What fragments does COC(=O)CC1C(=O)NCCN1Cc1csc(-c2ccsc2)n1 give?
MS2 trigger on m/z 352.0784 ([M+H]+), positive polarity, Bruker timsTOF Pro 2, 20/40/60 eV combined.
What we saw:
70.9952,0.164
110.0062,0.130
152.9829,0.032
179.9939,1.000
181.9921,0.114
250.0472,0.025
278.0421,0.338
280.0383,0.039
292.0576,0.038
320.0523,0.062
324.0843,0.032
334.0681,0.029
352.0790,0.205
CCS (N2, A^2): 176.9
